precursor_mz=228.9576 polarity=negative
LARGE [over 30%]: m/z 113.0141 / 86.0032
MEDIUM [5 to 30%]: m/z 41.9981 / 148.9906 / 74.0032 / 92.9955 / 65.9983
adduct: [M-H]-
candidate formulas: C9HF3O2S (-0.3 ppm), C7H4ClN2O3P (+0.3 ppm), C8H4Cl2N2O2 (-0.5 ppm), C6H8ClFO2S2 (+4.6 ppm), C12H3FS2 (-5.0 ppm); 7 CHNOPSFCl formulas within 5 ppm
formula: C8H4Cl2N2O2
fragments: 148.9906 C7H2ClN2-, 113.0141 C7HN2-
rdbe: 7
smiles: O=Nc1c(O)[nH]c2c(Cl)c(Cl)ccc12
instrument: Orbitrap ID-X
collision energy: NCE 60
